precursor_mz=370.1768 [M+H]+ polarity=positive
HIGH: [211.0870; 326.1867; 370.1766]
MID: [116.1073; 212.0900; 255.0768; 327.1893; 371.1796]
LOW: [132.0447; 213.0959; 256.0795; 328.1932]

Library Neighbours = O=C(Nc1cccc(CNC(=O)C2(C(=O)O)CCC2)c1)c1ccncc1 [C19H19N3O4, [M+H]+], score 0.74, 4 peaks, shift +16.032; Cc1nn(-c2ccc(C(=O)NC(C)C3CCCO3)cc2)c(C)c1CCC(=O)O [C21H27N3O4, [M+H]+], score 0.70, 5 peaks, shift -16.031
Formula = C20H23N3O4
Smiles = CC1CN(Cc2ccccc2NC(=O)c2ccc(C(=O)O)nc2)CC(C)O1
Instrument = Bruker timsTOF Pro 2
Collision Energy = 20 eV
Ccs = 193.6
